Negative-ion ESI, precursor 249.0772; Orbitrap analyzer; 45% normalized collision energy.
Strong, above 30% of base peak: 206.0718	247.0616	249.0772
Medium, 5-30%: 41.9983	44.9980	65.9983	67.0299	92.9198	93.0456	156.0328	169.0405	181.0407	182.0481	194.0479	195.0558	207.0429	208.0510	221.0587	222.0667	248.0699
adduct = [M-H]-
formula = C14H10N4O
groups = nitrile, pyridine, imidazole
name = Olprinone
smiles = c1(C#N)cc(-c2ccc3nccn3c2)c(C)[nH]c1=O
